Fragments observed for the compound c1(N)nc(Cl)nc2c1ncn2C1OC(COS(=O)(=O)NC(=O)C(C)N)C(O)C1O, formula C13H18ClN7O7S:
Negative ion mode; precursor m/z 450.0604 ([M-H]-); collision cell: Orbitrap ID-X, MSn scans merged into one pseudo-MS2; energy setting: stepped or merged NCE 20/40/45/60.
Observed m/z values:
mz:41.9984 int:0.07 CNO- | mz:64.9701 int:0.03 HO2S- | mz:66.0097 int:0.03 | mz:77.9653 int:0.45 NO2S- | mz:79.9573 int:0.16 O3S- | mz:87.0564 int:0.51 C3H7N2O- | mz:95.9760 int:0.15 H2NO3S- | mz:96.9601 int:0.39 HO4S- | mz:132.0316 int:0.04 C5H2N5- | mz:167.0127 int:1.00 C6H4ClN4- | mz:168.0080 int:0.18 C5H3ClN5- | mz:450.0596 int:0.14 C13H17ClN7O7S-
